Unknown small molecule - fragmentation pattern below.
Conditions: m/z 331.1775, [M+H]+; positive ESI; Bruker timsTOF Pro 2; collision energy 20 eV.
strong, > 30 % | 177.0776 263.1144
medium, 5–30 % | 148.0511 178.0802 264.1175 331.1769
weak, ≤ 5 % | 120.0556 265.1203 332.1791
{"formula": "C17H22N4O3", "smiles": "CCC(OC1CCCC1)C(=O)NCc1nc(-c2ccccn2)no1", "name": "2-(cyclopentyloxy)-N-{[3-(pyridin-2-yl)-1,2,4-oxadiazol-5-yl]methyl}butanamide"}
